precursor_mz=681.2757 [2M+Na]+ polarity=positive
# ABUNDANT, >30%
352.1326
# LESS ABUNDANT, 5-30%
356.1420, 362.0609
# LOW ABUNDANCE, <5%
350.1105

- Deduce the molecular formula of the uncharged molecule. C19H20FNO3
- Instrument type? Bruker timsTOF Pro 2
- Energy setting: 40 eV
- Collision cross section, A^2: 251.5
